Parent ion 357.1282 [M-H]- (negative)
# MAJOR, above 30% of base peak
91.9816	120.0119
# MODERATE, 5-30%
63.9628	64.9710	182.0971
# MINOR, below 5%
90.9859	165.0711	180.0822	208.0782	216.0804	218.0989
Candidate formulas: C19H22N2O3S (+1.0 ppm), C9H20F6N6S (-5.5 ppm), C11H23FN4O6S (+9.1 ppm); 91 CHNOPSFCl formulas within 10 ppm
Formula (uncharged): C19H22N2O3S
IHD? 10
Any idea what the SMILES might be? O=C(CCN1CCCS1(=O)=O)Nc1ccccc1Cc1ccccc1
Instrument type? Bruker timsTOF Pro 2
Energy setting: 60 eV
Collision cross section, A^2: 184.3
